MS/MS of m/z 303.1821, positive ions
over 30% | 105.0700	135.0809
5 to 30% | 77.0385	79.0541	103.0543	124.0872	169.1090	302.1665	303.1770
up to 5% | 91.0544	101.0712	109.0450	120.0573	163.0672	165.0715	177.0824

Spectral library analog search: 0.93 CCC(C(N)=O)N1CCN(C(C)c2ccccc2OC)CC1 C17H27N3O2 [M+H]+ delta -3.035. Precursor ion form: [M+H]+. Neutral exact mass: 302.1743. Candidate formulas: C8H24ClFN8O (+0.9 ppm), C16H22N4O2 (+1.8 ppm), C13H23FN4O3 (-2.0 ppm), C14H21F3N4 (+9.9 ppm); 16 CHNOPSFCl formulas within 10 ppm. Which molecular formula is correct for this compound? C16H22N4O2. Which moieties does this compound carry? amide, methoxy, secondary amine, benzene ring, pyrazole. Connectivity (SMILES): c1cnn(CCNCC(=O)NC(C)c2ccccc2OC)c1. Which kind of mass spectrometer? Bruker timsTOF Pro 2. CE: 20/40/60 eV combined. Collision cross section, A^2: 175.0.
